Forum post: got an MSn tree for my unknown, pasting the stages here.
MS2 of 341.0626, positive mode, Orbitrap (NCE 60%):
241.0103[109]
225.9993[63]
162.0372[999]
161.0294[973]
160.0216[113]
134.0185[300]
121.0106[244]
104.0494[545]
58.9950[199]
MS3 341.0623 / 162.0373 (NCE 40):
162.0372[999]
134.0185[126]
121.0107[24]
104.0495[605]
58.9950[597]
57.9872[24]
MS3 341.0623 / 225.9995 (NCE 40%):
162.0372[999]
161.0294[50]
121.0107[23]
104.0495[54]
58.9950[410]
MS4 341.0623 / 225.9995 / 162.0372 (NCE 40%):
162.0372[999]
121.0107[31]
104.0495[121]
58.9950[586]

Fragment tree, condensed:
C14H17N2O4S2+, minus C5H9NO4S gives C9H8NS+
C14H17N2O4S2+, minus C5H9NO2 gives C9H8NO2S2+, minus O2S gives C9H8NS+
{"adduct": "[M+H]+", "formula": "C14H16N2O4S2", "smiles": "CC(C)C(NS(=O)(=O)c1cnc(-c2ccccc2)s1)C(=O)O"}
